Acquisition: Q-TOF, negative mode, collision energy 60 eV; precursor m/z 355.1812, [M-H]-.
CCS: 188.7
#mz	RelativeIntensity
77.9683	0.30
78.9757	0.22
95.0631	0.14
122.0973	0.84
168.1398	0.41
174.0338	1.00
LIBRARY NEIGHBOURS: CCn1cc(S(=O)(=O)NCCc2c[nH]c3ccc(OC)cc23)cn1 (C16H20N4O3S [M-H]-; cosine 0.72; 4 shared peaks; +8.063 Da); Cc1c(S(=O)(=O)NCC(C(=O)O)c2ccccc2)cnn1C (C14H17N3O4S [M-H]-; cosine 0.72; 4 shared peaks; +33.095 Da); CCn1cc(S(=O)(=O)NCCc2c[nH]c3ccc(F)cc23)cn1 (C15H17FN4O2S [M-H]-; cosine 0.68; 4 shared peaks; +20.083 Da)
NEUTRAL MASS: 356.1882
FORMULA: C16H28N4O3S
FRAGMENTS: 174.0338 C5H8N3O2S-; 168.1398 C10H18NO-; 122.0973 C8H12N-; 95.0631 C5H7N2-
SMILES: Cc1nc(S(=O)(=O)NCCC(=O)NCCC2CCCCC2)cn1C
